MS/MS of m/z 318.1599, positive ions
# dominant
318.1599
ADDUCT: [M+H]+
CANDIDATE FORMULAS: C20H19N3O (-0.6 ppm), C12H21ClFN7 (-1.5 ppm), C9H21F2N5O5 (+4.9 ppm); 15 CHNOPSFCl formulas within 5 ppm
FORMULA: C20H19N3O
INSTRUMENT: Orbitrap ID-X
COLLISION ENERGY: 20% (normalized)
